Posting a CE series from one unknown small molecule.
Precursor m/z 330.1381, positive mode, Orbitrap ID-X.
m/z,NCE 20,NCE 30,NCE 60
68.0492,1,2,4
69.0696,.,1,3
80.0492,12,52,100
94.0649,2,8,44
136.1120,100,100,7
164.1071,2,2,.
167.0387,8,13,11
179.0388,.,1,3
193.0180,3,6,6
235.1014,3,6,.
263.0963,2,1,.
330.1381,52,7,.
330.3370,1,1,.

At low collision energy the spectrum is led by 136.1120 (C9H14N+); at high energy, 80.0492 (C5H6N+) takes over.
1. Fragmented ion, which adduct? [M+H]+
2. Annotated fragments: 167.0387 C6H7N4S+; 136.1120 C9H14N+; 94.0649 C6H8N+; 80.0492 C5H6N+
3. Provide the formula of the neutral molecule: C16H19N5OS
4. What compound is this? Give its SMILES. CC(C)CC(C(=O)Nc1n[nH]c(-c2cccs2)n1)n1cccc1
